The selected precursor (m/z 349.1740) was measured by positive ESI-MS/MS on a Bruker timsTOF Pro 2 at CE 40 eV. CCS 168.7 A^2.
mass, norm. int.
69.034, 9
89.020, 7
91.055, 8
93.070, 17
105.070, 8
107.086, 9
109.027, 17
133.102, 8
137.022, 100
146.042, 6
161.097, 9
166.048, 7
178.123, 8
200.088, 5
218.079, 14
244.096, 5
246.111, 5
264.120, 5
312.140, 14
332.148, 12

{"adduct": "[M+H]+", "formula": "C16H23F3N2O3", "smiles": "NC(=O)C1CCOC1CC1CCN(C(=O)C2(C(F)(F)F)CC2)CC1", "name": "(2R,3R)-2-({1-[1-(trifluoromethyl)cyclopropanecarbonyl]piperidin-4-yl}methyl)oxolane-3-carboxamide"}
